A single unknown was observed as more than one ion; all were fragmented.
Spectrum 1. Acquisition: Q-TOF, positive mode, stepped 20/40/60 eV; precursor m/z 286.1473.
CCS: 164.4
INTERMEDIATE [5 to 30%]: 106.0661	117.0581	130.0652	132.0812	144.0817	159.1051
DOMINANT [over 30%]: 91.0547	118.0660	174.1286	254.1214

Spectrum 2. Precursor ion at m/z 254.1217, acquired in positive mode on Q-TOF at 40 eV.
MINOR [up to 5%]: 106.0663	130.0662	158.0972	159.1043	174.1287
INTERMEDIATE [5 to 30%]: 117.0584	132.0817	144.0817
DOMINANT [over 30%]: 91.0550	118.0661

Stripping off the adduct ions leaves 285.1400 from 286.1473 as [M+H]+, 285.1406 from 254.1217 as [M+H-CH3OH]+.
formula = C14H23NO3S
fragments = from the [M+H]+ precursor, 254.1214 C13H20NO2S+, 174.1286 C12H16N+, 144.0817 C10H10N+, 118.0660 C8H8N+, 91.0547 C7H7+
smiles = CCC(C)(CNc1ccccc1CS(C)(=O)=O)OC
